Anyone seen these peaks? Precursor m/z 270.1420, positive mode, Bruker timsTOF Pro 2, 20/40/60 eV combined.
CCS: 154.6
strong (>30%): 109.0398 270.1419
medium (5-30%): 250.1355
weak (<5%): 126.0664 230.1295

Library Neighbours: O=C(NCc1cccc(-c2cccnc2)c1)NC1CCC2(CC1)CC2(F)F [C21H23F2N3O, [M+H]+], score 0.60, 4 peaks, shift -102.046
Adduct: [M+H]+
Neutral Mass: 269.1340
Formula: C13H17F2N3O
Smiles: c1cn(C)nc1C(=O)N1C2CCCC1CC(F)(F)C2
